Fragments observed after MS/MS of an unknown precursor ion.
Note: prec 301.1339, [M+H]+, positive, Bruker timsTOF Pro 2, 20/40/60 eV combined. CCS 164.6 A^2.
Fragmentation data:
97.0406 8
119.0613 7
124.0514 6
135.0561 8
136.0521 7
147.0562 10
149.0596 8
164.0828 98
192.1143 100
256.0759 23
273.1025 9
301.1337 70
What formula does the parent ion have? C12H21N4O3S+. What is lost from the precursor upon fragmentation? C2H7N (dimethylamine or ethylamine) to 256.0759. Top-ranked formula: C12H20N4O3S. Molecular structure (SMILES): CCNS(=O)(=O)C1CCN(c2nccnc2OCC)C1.
